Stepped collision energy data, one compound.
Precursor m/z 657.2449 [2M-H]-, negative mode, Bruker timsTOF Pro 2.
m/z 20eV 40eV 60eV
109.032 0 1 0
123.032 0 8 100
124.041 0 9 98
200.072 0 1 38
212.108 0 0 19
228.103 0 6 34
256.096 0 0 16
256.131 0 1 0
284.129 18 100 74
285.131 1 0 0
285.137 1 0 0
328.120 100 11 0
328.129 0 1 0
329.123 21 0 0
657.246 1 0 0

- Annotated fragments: 328.120 C18H18NO5-, 284.129 C17H18NO3-, 228.103 C14H14NO2-, 212.108 C14H14NO-, 124.041 C6H6NO2-
- Formula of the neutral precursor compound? C18H19NO5
- Deduced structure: OC(=O)c1oc(C(=O)NC2CCOc3c2ccc(C)c3C)cc1C
